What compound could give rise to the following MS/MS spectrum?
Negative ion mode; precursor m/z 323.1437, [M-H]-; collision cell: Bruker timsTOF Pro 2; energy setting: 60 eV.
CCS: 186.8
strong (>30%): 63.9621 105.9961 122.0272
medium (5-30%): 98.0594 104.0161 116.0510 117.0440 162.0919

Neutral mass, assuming [M-H]-: 323.1437 + 1.0073 = 324.1510 Da.
10 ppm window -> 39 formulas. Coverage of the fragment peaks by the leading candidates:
C16H24N2O3S +0.7 ppm, 100%
C10H25N6O2PS +3.8 ppm, 90%
C9H21FN8O2S +5.4 ppm, 90%
Note: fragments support C16H24N2O3S best. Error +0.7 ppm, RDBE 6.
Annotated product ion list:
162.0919 C10H12NO-, loss of C6H11NO2S
122.0272 C3H8NO2S-, loss of C13H15NO
116.0510 C8H6N-, loss of C8H17NO3S
105.9961 C2H4NO2S-, loss of C14H19NO
104.0161 C3H6NOS-, loss of C13H17NO2
98.0594 C5H8NO-, loss of C11H15NO2S
63.9621 O2S-, loss of C16H23N2O
Putative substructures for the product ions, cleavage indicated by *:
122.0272 *S(=O)(=O)NC(C)C
116.0510 *Cc1ccccc1CN*
98.0594 *NC(=O)C1CCC1
Final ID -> CC(C)NS(=O)(=O)Cc1ccccc1CNC(=O)C1CCC1 | C16H24N2O3S
